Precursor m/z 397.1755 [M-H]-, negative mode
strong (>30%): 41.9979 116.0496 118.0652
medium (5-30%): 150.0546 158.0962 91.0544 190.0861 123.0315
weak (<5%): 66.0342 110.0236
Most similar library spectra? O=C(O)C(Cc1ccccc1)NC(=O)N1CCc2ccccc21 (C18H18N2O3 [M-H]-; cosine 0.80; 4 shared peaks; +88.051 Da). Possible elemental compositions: C15H31FN4O3S2 (+1.5 ppm), C11H27F4N6O3P (+2.4 ppm), C22H26N2O5 (-3.5 ppm), C13H28FN6O5P (-3.8 ppm); 51 CHNOPSFCl formulas within 5 ppm. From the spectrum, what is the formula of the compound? C22H26N2O5. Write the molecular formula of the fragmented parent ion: C22H25N2O5-. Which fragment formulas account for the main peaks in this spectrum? 158.0962 C11H12N-, 150.0546 C8H8NO2-, 118.0652 C8H8N-, 116.0496 C8H6N-, 41.9979 CNO-. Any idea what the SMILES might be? c1c(OC)cccc1C(=O)NCCCC(=O)NC(Cc1ccccc1)C(=O)OC. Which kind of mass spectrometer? Orbitrap ID-X. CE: 60% (normalized).
